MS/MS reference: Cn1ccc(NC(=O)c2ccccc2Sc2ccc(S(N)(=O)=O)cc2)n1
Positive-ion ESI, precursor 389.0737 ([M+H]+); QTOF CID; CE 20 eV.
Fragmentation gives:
213.038 = 1000
389.074 = 778
292.010 = 587
212.030 = 164
372.048 = 134
294.008 = 68
371.064 = 60
308.085 = 57
215.036 = 49
274.983 = 30
211.022 = 27
160.019 = 26
Ion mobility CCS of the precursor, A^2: 176.1
